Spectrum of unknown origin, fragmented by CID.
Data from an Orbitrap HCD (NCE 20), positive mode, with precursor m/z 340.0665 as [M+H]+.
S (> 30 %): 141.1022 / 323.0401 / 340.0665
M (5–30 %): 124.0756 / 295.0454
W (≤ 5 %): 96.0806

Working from [M+H]+: M = 340.0665 - 1.0073 = 339.0592 Da.
The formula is C14H18BrN3O2 (+2.9 ppm, RDBE 7).
Explaining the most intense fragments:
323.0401 C14H16BrN2O2+, loss of ammonia (H3N)
295.0454 C13H16BrN2O+, loss of formamide (or NH3 + CO) (CH3NO)
141.1022 C7H13N2O+, loss of C7H6BrNO
124.0756 C7H10NO+, loss of C7H9BrN2O
Substructures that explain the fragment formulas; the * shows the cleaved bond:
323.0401 *C(=O)C1CCN(CC(=O)Nc2ccc(Br)cc2)CC1
295.0454 *C1CCN(CC(=O)Nc2ccc(Br)cc2)CC1
141.1022 *CN1CCC(C(N)=O)CC1
Note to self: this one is NC(=O)C1CCN(CC(=O)Nc2ccc(Br)cc2)CC1, C14H18BrN3O2.
